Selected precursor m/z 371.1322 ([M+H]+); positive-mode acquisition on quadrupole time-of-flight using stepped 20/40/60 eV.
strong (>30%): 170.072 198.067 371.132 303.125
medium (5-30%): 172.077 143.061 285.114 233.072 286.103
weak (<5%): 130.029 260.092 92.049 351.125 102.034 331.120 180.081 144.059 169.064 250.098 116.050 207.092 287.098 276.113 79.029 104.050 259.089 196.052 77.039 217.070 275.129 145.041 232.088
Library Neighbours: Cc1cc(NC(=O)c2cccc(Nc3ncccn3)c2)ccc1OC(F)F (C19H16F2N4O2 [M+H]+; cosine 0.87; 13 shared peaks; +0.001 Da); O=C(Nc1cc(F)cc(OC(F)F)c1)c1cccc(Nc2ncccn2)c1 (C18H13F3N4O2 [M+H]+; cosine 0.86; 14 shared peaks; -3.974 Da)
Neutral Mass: 370.1241
Formula: C19H16F2N4O2
Rdbe: 13
Smiles: Cc1ccc(NC(=O)c2cccc(Nc3ncccn3)c2)cc1OC(F)F
Name: N-[3-(difluoromethoxy)-4-methylphenyl]-3-[(pyrimidin-2-yl)amino]benzamide
